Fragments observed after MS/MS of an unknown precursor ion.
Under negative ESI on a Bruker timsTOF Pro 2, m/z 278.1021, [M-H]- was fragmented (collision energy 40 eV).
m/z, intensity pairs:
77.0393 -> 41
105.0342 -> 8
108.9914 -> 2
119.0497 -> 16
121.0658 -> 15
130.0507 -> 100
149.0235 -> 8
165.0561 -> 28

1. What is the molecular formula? C14H17NO5
2. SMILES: COC(C(=O)N1CCOCC1C(=O)O)c1ccccc1
